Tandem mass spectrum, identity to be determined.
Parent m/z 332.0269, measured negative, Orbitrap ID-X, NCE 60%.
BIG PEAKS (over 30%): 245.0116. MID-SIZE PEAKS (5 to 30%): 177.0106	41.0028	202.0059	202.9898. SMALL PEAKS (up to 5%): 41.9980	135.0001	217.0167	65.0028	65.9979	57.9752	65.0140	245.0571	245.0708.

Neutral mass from [M-H]-: 332.0269 + 1.0073 = 333.0342 Da.
There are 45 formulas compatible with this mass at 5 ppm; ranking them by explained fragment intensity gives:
C15H12ClN3O2S +0.9 ppm, 99%
C14H12N3O3PS +1.4 ppm, 99%
C11H13FN3O4PS -2.0 ppm, 99%
C13H8FN5O3S +3.0 ppm, 99%
C9H7F3N7O2P -2.8 ppm, 98%
Candidates C15H12ClN3O2S and C14H12N3O3PS share identical fragment coverage; final call C15H12ClN3O2S (+0.9 ppm, RDBE 11).
Observed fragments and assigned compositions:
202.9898 C11H4ClO2-, loss of C4H7N3S
202.0059 C11H5ClNO-, loss of C4H6N2OS
177.0106 C10H6ClO-, loss of C5H5N3OS
41.9980 CNO-, loss of C14H11ClN2OS; cyanate
What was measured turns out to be CCc1nnc(NC(=O)c2ccc(-c3ccccc3Cl)o2)s1, i.e. C15H12ClN3O2S.
Be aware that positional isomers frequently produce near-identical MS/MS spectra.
